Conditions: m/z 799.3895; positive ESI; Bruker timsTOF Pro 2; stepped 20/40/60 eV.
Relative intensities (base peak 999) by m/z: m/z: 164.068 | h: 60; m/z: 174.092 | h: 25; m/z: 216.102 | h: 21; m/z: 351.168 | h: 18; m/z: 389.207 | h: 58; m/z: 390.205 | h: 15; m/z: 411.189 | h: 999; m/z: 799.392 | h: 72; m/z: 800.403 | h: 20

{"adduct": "[2M+Na]+", "formula": "C21H28N2O5", "fragments": "411.189 C21H28N2NaO5+; 164.068 C7H11NNaO2+", "groups": "carboxylic acid, amide, methoxy, benzene ring, piperidine", "smiles": "COC(C(=O)O)C1CCN(C(=O)CC2c3ccccc3CCN2C(C)=O)CC1"}
